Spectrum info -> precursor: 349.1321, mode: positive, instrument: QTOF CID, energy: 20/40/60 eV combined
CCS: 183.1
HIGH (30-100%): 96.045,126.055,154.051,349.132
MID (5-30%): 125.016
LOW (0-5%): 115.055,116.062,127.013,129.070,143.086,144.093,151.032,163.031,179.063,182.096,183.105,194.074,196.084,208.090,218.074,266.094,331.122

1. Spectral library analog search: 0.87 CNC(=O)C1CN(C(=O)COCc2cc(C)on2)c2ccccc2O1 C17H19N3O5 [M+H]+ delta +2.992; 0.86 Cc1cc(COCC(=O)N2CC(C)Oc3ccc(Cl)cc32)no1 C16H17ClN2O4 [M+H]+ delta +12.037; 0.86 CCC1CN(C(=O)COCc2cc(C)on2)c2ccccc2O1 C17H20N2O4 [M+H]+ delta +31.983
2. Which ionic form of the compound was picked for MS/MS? [M+H]+
3. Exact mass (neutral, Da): 348.1241
4. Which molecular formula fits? C18H21ClN2O3
5. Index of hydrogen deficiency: 9
6. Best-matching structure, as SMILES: Cc1cc(COCC(=O)N2CCCCC2c2cccc(Cl)c2)no1
7. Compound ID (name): 1-[2-(3-chlorophenyl)piperidin-1-yl]-2-[(5-methyl-1,2-oxazol-3-yl)methoxy]ethan-1-one
